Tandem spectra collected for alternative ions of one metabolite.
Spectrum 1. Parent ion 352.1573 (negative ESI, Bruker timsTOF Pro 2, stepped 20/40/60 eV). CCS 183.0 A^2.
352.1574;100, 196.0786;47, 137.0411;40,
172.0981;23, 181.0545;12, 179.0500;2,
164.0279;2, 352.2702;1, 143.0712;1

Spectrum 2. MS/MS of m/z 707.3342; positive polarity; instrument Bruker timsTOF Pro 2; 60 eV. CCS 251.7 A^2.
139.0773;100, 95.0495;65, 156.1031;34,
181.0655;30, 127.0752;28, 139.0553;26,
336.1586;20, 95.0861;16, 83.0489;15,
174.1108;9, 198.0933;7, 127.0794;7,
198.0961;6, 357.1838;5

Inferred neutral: 353.1646 from 352.1573 as [M-H]-, 353.1635 from 707.3342 as [2M+H]+
1. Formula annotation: C18H24FNO5
2. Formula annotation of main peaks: from the [2M+H]+ precursor, 181.0655 C10H10FO2+; 156.1031 C8H14NO2+; 139.0553 C8H8FO+; 127.0752 C7H11O2+; 95.0495 C6H7O+
3. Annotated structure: COc1ccc(CCC(=O)NCC(C(=O)O)C2CCOCC2)cc1F
4. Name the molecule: 3-[3-(3-fluoro-4-methoxyphenyl)propanamido]-2-(oxan-4-yl)propanoic acid
